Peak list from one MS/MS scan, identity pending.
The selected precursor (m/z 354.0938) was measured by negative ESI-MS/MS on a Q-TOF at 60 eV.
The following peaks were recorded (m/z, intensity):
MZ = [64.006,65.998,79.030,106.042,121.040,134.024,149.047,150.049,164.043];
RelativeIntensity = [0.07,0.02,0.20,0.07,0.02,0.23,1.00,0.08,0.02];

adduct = [M-H]-
neutral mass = 355.1005
formula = C13H12F3N7O2
rdbe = 10
smiles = Cn1nc(C(F)(F)F)cc1NC(=O)Cn1cnc2c(cnn2C)c1=O
